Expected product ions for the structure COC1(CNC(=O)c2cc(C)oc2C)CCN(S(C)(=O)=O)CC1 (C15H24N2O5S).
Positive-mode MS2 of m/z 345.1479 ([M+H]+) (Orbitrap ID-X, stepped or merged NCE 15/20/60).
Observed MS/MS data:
(43.0177,0.031)(C2H3O+)  (53.0383,0.028)(C4H5+)  (81.0331,0.096)(C5H5O+)  (94.0647,0.029)(C6H8N+)  (96.0803,0.044)(C6H10N+)
(123.0437,1.000)(C7H7O2+)  (174.0582,0.046)(C7H12NO2S+)  (313.1216,0.738)(C14H21N2O4S+)  (345.1472,0.055)(C15H25N2O5S+)
